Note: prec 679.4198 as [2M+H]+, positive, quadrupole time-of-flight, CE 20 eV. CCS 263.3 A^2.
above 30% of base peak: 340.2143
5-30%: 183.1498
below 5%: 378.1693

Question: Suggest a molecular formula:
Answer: C19H25N5O
Question: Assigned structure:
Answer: O=C(C1CCC(NC(c2cccnc2)c2ncc[nH]2)C1)N1CCCC1
